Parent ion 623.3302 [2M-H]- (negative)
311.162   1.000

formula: C15H24N2O5
instrument: Bruker timsTOF Pro 2
collision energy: 20 eV
ccs: 256.7
